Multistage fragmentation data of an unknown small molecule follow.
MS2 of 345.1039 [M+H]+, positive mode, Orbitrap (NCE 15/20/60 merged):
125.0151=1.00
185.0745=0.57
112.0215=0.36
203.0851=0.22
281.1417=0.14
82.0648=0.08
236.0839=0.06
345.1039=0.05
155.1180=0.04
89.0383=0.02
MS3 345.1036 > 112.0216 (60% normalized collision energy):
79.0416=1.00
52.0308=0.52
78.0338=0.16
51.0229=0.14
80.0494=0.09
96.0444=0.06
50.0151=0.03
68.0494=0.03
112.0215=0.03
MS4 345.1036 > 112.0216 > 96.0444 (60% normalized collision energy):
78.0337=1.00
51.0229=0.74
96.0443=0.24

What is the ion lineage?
C15H22ClN2O3S+ -(C10H16ClNO3)-> C5H6NS+
Question: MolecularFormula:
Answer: C15H21ClN2O3S
Question: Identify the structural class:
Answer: Piperidinecarboxylic acids and derivatives
Question: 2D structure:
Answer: CN(C)C(=O)C1CCN(S(=O)(=O)Cc2ccc(Cl)cc2)CC1
